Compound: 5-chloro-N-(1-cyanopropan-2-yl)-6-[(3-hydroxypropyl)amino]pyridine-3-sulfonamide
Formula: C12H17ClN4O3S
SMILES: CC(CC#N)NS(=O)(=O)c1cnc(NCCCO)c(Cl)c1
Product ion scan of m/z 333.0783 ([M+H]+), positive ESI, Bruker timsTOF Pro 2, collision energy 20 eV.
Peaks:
155.038 : 66 C7H8ClN2+, 194.049 : 172, 196.064 : 211, 210.043 : 168, 234.994 : 107, 258.010 : 1000 C9H9ClN3O2S+, 276.021 : 587 C9H11ClN3O3S+, 287.036 : 48 C10H12ClN4O2S+, 292.052 : 317 C10H15ClN3O3S+, 315.068 : 97 C12H16ClN4O2S+, 333.079 : 900 C12H18ClN4O3S+
